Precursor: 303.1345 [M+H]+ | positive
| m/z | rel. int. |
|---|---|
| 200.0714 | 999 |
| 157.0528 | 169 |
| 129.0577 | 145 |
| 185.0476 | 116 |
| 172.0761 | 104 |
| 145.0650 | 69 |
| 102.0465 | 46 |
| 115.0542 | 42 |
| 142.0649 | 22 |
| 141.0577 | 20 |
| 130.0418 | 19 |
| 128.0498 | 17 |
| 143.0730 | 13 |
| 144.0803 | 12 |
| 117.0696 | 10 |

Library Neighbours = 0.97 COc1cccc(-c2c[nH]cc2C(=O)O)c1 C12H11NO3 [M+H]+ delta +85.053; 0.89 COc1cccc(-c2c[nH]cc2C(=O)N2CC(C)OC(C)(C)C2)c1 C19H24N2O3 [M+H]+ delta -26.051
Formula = C16H18N2O4
Fragments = 200.0714 C12H10NO2+; 185.0476 C11H7NO2+; 172.0761 C11H10NO+; 157.0528 C10H7NO+; 129.0577 C9H7N+
Groups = ester; amide; methoxy; benzene ring
Smiles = COC(=O)CCNC(=O)c1c[nH]cc1-c1cccc(OC)c1
Instrument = Bruker timsTOF Pro 2
Collision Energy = 20/40/60 eV combined
Ccs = 169.1
